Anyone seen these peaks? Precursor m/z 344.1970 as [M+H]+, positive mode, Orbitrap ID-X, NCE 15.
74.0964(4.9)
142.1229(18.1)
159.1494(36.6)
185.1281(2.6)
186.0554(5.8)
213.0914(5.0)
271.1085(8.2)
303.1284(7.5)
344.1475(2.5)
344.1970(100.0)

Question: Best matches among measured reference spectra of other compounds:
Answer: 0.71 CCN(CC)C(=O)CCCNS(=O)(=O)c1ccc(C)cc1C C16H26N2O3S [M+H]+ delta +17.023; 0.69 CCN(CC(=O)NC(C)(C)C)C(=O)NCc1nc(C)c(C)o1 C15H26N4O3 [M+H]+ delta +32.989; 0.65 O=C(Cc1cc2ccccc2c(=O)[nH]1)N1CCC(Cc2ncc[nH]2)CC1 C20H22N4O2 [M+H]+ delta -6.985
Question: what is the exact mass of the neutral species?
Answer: 343.1896
Question: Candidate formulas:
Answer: C19H25N3O3 (+0.4 ppm), C16H29ClF3NO (+2.2 ppm), C15H29F3NO2P (+2.7 ppm), C14H25F4N3O2 (+4.2 ppm), C12H22FN9O2 (+4.9 ppm); 21 CHNOPSFCl formulas within 5 ppm
Question: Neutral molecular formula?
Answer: C19H25N3O3
Question: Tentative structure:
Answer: CCN(CC)C(=O)CCCNC(=O)Cc1cc2ccccc2c(=O)[nH]1
